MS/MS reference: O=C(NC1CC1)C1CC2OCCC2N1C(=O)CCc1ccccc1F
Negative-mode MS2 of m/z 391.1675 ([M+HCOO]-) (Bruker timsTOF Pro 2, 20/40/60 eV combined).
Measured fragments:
Strong: 345.1620 [C19H22FN2O3-] / 195.1141 [C10H15N2O2-]. Medium: 165.1039 [C9H13N2O-]. Weak: 147.0456 [C9H7O2-] / 242.1187 [C15H16NO2-] / 212.1074 [C14H14NO-] / 167.0512.
CCS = 190.8
